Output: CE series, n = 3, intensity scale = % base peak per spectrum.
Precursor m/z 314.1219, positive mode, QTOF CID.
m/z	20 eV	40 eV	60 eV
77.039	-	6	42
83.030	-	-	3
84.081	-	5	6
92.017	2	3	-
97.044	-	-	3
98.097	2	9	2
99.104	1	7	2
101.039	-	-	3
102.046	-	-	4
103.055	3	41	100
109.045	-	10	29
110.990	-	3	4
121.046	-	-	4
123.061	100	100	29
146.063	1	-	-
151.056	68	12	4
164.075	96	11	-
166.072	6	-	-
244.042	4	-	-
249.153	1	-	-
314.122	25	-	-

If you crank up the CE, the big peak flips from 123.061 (C8H8F+) to 103.055 (C8H7+).
Adduct	[M+H]+
Fragments	164.075 C6H14NO2S+, 151.056 C9H8FO+, 123.061 C8H8F+, 109.045 C7H6F+, 103.055 C8H7+, 77.039 C6H5+
Formula	C15H20FNO3S
Smiles	CC1(C)CN(C(=O)CCc2cccc(F)c2)CCS1(=O)=O
Name	4-[3-(3-fluorophenyl)propanoyl]-2,2-dimethyl-1lambda6-thiomorpholine-1,1-dione
